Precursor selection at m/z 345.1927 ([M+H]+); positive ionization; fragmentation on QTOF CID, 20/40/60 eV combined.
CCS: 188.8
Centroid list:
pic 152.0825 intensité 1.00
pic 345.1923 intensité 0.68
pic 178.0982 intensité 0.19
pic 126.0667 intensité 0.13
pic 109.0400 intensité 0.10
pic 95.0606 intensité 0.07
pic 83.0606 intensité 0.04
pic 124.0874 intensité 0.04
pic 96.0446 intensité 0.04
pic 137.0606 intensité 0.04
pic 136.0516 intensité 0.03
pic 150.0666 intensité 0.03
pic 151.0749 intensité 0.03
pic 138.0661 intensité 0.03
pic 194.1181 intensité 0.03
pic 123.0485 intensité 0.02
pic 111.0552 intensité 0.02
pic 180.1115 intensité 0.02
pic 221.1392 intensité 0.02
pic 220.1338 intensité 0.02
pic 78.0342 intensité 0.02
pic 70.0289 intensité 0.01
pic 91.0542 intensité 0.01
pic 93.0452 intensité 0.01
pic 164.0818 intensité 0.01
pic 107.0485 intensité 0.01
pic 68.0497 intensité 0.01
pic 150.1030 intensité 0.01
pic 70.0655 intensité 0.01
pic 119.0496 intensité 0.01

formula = C18H24N4O3
groups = methoxy, tertiary amine, aniline nitrogen, benzene ring, piperazine, pyrimidine
smiles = COc1ccc(OCCN2CCN(c3nccc(OC)n3)CC2)cc1
name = 4-methoxy-2-{4-[2-(4-methoxyphenoxy)ethyl]piperazin-1-yl}pyrimidine
